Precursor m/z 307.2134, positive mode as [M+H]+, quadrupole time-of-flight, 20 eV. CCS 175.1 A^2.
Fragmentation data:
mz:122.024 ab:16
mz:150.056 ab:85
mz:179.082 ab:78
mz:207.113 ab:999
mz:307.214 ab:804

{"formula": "C16H26N4O2", "smiles": "c1cnc(OCC)c(C(=O)NCC(C)N2CCN(C)CC2)c1"}
